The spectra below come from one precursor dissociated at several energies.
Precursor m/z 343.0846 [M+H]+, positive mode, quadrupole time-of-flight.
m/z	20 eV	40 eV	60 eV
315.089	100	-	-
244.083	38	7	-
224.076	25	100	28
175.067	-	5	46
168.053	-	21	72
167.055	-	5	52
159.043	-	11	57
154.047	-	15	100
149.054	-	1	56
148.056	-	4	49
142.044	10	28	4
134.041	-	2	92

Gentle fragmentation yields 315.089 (C13H14F3N4S+) as the main ion, while stronger fragmentation makes 154.047 (C8H6F2N+) the main ion.
FRAGMENTS: 315.089 C13H14F3N4S+, 224.076 C11H10F2N2O+, 159.043 C8H6F3+, 154.047 C8H6F2N+
FORMULA: C14H13F3N4OS
SMILES: O=C1NCCN(Cc2csnn2)C1c1ccccc1C(F)(F)F
